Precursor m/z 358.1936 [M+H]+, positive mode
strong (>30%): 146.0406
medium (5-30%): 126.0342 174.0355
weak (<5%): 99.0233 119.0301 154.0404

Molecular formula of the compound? C20H24FN3O2
Any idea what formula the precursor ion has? C20H25FN3O2+
Annotation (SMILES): CC1CN(C2CCN(C(=O)c3cnc4ccc(F)cc4c3)CC2)CCO1
Instrument: Bruker timsTOF Pro 2
CE: 60 eV
CCS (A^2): 185.1
